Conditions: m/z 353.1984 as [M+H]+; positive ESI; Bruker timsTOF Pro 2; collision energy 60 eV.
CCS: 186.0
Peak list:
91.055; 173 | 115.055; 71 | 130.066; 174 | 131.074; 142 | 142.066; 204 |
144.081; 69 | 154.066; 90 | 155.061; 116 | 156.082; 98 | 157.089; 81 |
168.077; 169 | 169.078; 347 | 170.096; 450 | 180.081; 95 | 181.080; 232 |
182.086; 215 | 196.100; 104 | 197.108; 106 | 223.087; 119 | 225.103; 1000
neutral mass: 352.1899
precursor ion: C20H25N4O2+
fragments: 225.103 C14H13N2O+, 223.087 C14H11N2O+, 197.108 C13H13N2+, 196.100 C13H12N2+, 182.086 C12H10N2+, 169.078 C11H9N2+, 155.061 C10H7N2+, 91.055 C7H7+
formula: C20H24N4O2
rdbe: 11
groups: amide, benzene ring, piperidine, pyrazole
smiles: Cc1ccccc1-n1nc(C(=O)N2CCC(C(N)=O)CC2)c2c1CCC2
